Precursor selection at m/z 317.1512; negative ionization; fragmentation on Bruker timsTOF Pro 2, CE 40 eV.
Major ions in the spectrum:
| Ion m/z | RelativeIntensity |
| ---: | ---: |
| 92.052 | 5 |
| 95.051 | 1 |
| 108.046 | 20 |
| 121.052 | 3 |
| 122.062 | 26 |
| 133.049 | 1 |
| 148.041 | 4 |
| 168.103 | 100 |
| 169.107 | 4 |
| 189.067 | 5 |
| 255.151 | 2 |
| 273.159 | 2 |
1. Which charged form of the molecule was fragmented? [M-H]-
2. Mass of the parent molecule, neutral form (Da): 318.1580
3. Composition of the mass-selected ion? C17H21N2O4-
4. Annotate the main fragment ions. 189.067 C10H9N2O2-, 168.103 C9H14NO2-, 148.041 C8H6NO2-, 122.062 C7H8NO-, 108.046 C6H6NO-, 92.052 C6H6N-
5. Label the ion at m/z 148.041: C8H6NO2-
6. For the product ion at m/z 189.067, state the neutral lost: C7H12O2
7. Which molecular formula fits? C17H22N2O4
8. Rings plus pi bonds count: 8
9. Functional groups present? carboxylic acid, amide, pyridine, pyrrolidine
10. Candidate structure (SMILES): Cc1ccn(CC(=O)N2C(C(=O)O)CC3CCCCC32)c(=O)c1
11. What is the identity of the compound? 1-[2-(4-methyl-2-oxo-1,2-dihydropyridin-1-yl)acetyl]-octahydro-1H-indole-2-carboxylic acid
